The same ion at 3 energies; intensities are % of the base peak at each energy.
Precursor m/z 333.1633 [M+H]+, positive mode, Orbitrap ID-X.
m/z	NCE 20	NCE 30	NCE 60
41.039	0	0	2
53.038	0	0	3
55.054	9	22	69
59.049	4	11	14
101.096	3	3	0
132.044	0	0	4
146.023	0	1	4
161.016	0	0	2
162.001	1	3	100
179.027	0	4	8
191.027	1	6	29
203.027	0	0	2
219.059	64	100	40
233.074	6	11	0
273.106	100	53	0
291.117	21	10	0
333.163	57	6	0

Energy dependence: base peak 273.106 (C15H17N2OS+) at low CE -> 162.001 (C8H4NOS+) at high CE.
fragments: 291.117 C15H19N2O2S+, 273.106 C15H17N2OS+, 233.074 C12H13N2OS+, 219.059 C11H11N2OS+, 191.027 C9H7N2OS+, 162.001 C8H4NOS+, 59.049 C3H7O+, 55.054 C4H7+
formula: C18H24N2O2S
smiles: CC(C)OCCCn1c(SCC2CC2)nc2ccccc2c1=O
